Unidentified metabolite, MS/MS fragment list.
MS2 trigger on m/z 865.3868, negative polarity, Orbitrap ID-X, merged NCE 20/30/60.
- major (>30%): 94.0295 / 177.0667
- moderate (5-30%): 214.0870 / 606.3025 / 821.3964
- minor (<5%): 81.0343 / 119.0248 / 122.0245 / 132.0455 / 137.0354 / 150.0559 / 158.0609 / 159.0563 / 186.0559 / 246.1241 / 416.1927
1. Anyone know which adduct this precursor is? [M-H]-
2. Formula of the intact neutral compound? C45H54N8O10
3. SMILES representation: C1CC(=O)CC2C(=O)NC(c3ccccc3)C(=O)OC(C)C(NC(=O)c3ncccc3O)C(=O)NC(CC)C(=O)N3CCCC3C(=O)N(C)C(Cc3ccc(N(C)C)cc3)C(=O)N12
4. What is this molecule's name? Pristinamycin IA
5. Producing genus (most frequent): Streptomyces
